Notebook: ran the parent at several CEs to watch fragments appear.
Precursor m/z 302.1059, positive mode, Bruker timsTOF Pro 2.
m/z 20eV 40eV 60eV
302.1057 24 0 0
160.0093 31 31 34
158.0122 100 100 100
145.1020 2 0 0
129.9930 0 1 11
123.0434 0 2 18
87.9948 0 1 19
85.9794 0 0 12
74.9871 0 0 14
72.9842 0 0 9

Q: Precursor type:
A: [M+H]+
Q: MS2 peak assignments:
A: 158.0122 C5H5ClN3O+, 129.9930 C4H3ClN2O+, 123.0434 C5H5N3O+
Q: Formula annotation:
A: C16H16ClN3O
Q: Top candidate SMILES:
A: Cc1ccc(C2=CCN(c3cn[nH]c(=O)c3Cl)CC2)cc1
